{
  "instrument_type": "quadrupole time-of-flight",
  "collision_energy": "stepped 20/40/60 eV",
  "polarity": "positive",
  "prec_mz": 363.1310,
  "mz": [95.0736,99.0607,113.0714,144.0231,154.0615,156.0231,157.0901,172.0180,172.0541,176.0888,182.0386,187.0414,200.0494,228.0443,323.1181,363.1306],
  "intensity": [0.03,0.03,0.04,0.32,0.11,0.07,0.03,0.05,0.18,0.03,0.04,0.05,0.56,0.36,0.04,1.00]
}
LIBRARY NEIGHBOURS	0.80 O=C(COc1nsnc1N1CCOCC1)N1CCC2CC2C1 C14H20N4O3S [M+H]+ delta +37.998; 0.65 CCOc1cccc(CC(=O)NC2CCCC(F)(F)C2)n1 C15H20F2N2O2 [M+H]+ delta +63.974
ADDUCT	[M+H]+
FORMULA	C14H20F2N4O3S
SMILES	C1CCC(F)(F)C1CNC(=O)COc1nsnc1N1CCOCC1
